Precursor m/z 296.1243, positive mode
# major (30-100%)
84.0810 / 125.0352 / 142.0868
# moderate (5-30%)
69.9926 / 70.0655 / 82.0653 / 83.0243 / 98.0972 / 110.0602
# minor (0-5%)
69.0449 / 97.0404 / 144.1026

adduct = [M+H]+
formula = C13H17N3O5
fragments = 142.0868 C7H12NO2+; 125.0352 C5H5N2O2+; 110.0602 C6H8NO+; 98.0972 C6H12N+; 84.0810 C5H10N+; 83.0243 C3H3N2O+; 70.0655 C4H8N+; 69.9926 C2NO2+
smiles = COC(=O)C1CCCCN1C(=O)C(=O)Nc1cc(C)on1
name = methyl 1-{[(5-methyl-1,2-oxazol-3-yl)carbamoyl]carbonyl}piperidine-2-carboxylate
instrument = Bruker timsTOF Pro 2
collision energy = 40 eV
ccs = 168.1
